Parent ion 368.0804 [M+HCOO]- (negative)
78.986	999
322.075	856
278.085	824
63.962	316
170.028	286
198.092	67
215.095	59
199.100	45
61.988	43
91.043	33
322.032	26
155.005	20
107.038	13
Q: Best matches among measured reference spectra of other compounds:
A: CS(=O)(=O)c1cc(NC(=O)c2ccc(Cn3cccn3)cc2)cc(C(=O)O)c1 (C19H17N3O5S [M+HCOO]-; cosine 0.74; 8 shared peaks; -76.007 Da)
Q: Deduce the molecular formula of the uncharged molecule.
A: C15H17NO5S
Q: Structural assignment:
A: CS(=O)(=O)c1cc(NC(=O)CC2C=CCC2)cc(C(=O)O)c1
Q: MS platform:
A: Orbitrap ID-X, MSn scans merged into one pseudo-MS2
Q: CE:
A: NCE 15/20/40/60 merged
